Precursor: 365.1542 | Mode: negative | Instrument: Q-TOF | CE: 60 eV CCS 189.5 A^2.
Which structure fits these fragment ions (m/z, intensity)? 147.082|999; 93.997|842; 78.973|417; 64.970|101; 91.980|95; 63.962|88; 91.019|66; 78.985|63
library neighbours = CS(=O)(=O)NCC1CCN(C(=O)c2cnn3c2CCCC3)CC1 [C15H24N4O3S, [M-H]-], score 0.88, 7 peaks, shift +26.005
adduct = [M-H]-
candidate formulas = C18H26N2O4S (+0.4 ppm), C8H25ClF2N10S (-7.2 ppm), C13H24F2N6O2S (-9.5 ppm); 74 CHNOPSFCl formulas within 10 ppm
formula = C18H26N2O4S
smiles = CC1(C)COc2c(C(=O)N3CCC(CNS(C)(=O)=O)CC3)cccc21
